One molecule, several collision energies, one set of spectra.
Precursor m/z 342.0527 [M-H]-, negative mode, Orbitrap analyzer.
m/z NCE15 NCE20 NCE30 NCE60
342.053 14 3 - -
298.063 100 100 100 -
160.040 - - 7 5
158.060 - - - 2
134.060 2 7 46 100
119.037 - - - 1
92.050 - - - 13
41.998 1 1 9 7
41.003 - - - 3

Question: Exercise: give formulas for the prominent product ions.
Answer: 298.063 C17H13ClNO2-; 92.050 C6H6N-
Question: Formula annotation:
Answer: C18H14ClNO4
Question: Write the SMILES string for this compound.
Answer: CC(=O)c1ccc(NC(=O)C2Cc3ccc(Cl)cc3C(=O)O2)cc1
